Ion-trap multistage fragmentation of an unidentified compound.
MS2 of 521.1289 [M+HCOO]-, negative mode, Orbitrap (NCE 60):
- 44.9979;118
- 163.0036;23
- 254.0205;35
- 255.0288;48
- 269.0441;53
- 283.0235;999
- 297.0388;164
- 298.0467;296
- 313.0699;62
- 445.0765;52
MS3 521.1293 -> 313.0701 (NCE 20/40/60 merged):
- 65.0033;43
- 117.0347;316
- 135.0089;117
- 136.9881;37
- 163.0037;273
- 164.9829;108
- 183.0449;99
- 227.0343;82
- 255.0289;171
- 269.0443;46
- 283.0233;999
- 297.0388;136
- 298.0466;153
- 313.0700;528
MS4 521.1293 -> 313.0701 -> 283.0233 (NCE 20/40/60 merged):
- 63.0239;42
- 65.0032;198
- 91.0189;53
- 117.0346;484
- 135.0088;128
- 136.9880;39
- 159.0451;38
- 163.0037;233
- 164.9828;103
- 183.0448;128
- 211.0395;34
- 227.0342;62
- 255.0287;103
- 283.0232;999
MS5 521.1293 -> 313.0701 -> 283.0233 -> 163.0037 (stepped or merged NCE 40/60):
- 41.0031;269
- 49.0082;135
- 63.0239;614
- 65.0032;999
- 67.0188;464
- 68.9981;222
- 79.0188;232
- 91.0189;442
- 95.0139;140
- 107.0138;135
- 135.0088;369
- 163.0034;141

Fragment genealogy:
C24H25O13- -(C7H12O7)-> C17H13O6- -(C2H6)-> C15H7O6-
{"formula": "C23H24O11", "class": "Phenylpropanoids and polyketides > Flavonoids > Flavonoid glycosides", "np_class": "Shikimates and Phenylpropanoids > Flavonoids", "name": "Cirsimarin", "smiles": "COc1cc2oc(-c3ccc(OC4OC(CO)C(O)C(O)C4O)cc3)cc(=O)c2c(O)c1OC", "main_genus": "Cirsium"}
